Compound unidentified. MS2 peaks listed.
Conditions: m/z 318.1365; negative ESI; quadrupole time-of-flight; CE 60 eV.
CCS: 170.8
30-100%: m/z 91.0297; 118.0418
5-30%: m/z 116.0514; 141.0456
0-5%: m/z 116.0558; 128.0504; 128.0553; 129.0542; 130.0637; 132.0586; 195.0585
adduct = [M-H]-
formula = C18H17N5O
groups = amide; benzene ring; pyridine; indole
smiles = n1nc2ccccn2c1CN(C)C(=O)Cc1c[nH]c2ccccc12
